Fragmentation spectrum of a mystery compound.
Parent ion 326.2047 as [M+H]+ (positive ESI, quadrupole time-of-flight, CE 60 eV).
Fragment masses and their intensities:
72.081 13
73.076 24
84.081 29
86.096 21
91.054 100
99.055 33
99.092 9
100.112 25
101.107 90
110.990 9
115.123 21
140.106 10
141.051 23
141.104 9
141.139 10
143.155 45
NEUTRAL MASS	325.1966
PRECURSOR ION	C17H26F2N3O+
FRAGMENTS	143.155 C8H19N2+; 101.107 C5H13N2+; 91.054 C7H7+
DIAGNOSTIC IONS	91.054 = benzyl/tropylium
FORMULA	C17H25F2N3O
RDBE	6
GROUPS	tertiary amine; urea; benzene ring
SMILES	CC(C)N1CCCN(C(=O)NC(c2ccccc2)C(F)F)CC1
